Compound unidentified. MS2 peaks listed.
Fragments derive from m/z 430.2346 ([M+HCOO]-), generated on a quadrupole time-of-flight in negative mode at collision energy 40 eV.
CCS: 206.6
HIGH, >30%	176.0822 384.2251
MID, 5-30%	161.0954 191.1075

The [M+HCOO]- assignment implies a neutral mass of 430.2346 - 44.9982 = 385.2364 Da.
formula_candidates=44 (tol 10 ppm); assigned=C22H31N3O3; error=-0.4 ppm; rdbe=9
Sub-formulas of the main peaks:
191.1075 C12H15O2-, loss of C11H17N3O3
176.0822 C9H10N3O-, loss of C14H22O4
161.0954 C11H13O-, loss of C12H19N3O4
It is 3-tert-butyl-N-{[4-(4-methoxyphenyl)oxan-4-yl]methyl}-1-methyl-1H-pyrazole-4-carboxamide, C22H31N3O3; SMILES string Cn1cc(C(=O)NCC2(c3ccc(OC)cc3)CCOCC2)c(C(C)(C)C)n1.
